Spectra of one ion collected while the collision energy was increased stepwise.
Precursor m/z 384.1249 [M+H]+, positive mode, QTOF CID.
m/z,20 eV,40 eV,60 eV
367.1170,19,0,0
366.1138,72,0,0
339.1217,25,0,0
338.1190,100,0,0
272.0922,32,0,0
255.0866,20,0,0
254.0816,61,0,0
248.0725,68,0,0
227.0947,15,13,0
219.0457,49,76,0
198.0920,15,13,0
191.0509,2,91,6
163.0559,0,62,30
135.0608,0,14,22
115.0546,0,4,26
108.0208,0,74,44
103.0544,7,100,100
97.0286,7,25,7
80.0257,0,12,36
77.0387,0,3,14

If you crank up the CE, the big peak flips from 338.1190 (C20H17FNO3+) to 103.0544 (C8H7+).
1. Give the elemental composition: C21H18FNO5
2. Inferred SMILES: O=C(NCC(C(=O)O)c1ccccc1)c1ccc(COc2ccc(F)cc2)o1
